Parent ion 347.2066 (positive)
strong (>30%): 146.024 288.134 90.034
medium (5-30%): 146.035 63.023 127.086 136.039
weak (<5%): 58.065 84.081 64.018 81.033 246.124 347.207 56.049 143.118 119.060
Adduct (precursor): [M+H]+
Determine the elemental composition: C18H26N4O3
Assign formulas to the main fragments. 288.134 C15H18N3O3+; 146.024 C8H4NO2+; 90.034 C6H4N+
Putative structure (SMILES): CC(=O)N1CCCN(C(=O)Nc2ccc(C(=O)NC(C)C)cc2)CC1
Instrument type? Orbitrap ID-X, MSn scans merged into one pseudo-MS2
CE: NCE 15/20/30/40/60 merged
